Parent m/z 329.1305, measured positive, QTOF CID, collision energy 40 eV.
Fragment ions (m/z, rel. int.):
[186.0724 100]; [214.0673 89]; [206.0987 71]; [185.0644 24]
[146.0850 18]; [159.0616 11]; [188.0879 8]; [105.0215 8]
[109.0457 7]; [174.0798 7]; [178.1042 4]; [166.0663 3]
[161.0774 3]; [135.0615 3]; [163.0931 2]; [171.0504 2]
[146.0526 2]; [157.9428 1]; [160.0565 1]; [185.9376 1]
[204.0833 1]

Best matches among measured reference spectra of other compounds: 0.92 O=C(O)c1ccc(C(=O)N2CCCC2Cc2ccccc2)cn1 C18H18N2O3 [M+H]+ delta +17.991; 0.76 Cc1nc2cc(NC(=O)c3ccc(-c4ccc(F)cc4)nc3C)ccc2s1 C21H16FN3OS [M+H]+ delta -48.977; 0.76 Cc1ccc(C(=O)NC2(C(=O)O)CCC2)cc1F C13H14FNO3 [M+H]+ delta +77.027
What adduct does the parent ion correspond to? [M+H]+
Anyone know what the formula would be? C18H17FN2O3
Formula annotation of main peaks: 206.0987 C12H13FNO+, 188.0879 C12H11FN+, 186.0724 C12H9FN+, 178.1042 C11H13FN+, 166.0663 C9H9FNO+, 161.0774 C11H10F+, 159.0616 C11H8F+, 109.0457 C7H6F+
Anyone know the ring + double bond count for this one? 11
Annotated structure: O=C(O)c1ccc(C(=O)N2CCCC2Cc2cccc(F)c2)cn1
